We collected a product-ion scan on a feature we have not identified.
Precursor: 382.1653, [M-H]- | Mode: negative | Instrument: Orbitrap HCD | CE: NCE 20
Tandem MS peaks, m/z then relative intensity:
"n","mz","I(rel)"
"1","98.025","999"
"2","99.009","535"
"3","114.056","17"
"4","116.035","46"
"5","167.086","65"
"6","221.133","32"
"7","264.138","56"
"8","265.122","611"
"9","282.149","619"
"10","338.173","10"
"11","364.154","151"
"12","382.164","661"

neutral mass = 383.1733
precursor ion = C22H24NO5-
fragments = 282.149 C18H20NO2-, 265.122 C18H17O2-, 98.025 C4H4NO2-
formula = C22H25NO5
rdbe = 11
class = Biphenyls and derivatives
groups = carboxylic acid, amide, benzene ring
smiles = CC(CC(Cc1ccc(-c2ccccc2)cc1)NC(=O)CCC(=O)O)C(=O)O
name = Sacubitrilat
